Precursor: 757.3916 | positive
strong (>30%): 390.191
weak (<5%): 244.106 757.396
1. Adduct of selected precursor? [2M+Na]+
2. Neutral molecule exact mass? 367.2008
3. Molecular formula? C20H25N5O2
4. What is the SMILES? CC1Cc2c(C(=O)NCCc3nc4ccccc4n3C)nn(C)c2C(C)O1
5. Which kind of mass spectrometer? Bruker timsTOF Pro 2
6. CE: 20/40/60 eV combined
7. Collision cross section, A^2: 269.1
